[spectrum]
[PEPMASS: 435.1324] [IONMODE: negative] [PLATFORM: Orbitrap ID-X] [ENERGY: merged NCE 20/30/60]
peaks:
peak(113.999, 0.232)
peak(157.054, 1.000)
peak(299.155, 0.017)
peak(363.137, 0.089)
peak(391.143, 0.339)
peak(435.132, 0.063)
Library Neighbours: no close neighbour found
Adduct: [M-H]-
Neutral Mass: 436.1415
Candidate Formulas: C12H18F6N8O3 (-2.1 ppm), C14H31Cl2N4O5P (-2.8 ppm), C14H30ClFN4O4S2 (+3.6 ppm), C22H21ClN6O2 (-4.1 ppm); 119 CHNOPSFCl formulas within 5 ppm
Formula: C22H21ClN6O2
Fragments: 391.143 C21H20ClN6-; 157.054 C7H10ClN2-; 113.999 C4H3ClN2-
Class: Biphenyls and derivatives
Name: Losartan carboxylic acid
Smiles: CCCCc1nc(Cl)c(C(=O)O)n1Cc1ccc(-c2ccccc2-c2nn[nH]n2)cc1
